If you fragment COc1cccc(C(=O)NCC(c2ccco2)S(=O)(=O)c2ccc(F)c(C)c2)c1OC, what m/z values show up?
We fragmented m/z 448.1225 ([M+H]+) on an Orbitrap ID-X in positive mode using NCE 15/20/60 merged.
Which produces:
(165.055 100)
(274.108 83)
(122.036 17)
(448.121 5)
(150.031 4)
(168.042 4)
(121.028 2)
(95.049 2)
